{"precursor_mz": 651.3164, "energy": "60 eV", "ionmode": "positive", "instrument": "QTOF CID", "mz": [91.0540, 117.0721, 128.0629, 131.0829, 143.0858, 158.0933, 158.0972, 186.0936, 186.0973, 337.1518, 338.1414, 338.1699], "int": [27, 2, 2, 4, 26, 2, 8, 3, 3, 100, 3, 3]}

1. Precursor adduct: [2M+Na]+
2. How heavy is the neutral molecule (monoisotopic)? 314.1630
3. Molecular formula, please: C18H22N2O3
4. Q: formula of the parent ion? C36H44N4NaO6+
5. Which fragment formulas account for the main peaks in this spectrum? 337.1518 C18H22N2NaO3+, 158.0972 C11H12N+, 143.0858 C11H11+, 91.0540 C7H7+
6. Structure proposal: CC(C)c1cc(C(=O)N2CCC(CO)(c3ccccc3)C2)no1
